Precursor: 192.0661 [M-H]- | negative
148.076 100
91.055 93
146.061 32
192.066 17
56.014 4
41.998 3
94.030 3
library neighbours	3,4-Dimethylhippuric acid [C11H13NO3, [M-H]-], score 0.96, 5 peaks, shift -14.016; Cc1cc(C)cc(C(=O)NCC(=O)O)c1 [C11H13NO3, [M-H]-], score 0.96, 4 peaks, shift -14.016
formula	C10H11NO3
precursor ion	C10H10NO3-
class	Organic acids and derivatives / Carboxylic acids and derivatives
smiles	Cc1cccc(C(=O)NCC(=O)O)c1
name	3-Methylhippuric acid
instrument	Orbitrap ID-X
collision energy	30% (normalized)
